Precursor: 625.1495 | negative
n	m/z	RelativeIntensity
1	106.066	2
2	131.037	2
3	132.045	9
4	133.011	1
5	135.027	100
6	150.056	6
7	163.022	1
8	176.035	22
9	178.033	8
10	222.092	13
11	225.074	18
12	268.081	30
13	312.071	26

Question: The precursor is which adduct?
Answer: [2M-H]-
Question: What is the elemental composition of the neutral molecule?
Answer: C17H15NO3S
Question: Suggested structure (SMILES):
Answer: O=C(O)c1cccc(CNC(=O)C2CSc3ccccc32)c1
Question: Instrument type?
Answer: Bruker timsTOF Pro 2
Question: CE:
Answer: 60 eV
Question: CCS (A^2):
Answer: 242.4
